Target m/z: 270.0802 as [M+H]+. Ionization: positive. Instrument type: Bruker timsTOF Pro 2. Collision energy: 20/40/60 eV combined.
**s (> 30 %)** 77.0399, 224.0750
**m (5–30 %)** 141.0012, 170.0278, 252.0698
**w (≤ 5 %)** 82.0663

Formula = C12H15NO4S
Name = 1-(phenylsulfonyl)piperidine-3-carboxylic acid
Smiles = O=C(O)C1CCCN(S(=O)(=O)c2ccccc2)C1
